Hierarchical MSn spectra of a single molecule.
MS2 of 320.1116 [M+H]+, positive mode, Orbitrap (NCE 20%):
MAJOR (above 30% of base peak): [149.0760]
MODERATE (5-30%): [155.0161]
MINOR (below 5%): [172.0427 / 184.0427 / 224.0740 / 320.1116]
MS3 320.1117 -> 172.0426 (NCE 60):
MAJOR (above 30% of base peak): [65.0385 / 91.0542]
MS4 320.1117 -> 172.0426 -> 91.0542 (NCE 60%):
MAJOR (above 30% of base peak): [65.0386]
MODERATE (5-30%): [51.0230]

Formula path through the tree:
C17H19FNO2S+ -(C10H9F)-> C7H10NO2S+ -(H3NO2S)-> C7H7+
formula	C17H18FNO2S
smiles	Cc1ccc(S(=O)(=O)N2CCCC2c2ccc(F)cc2)cc1
name	Ro 67-7476
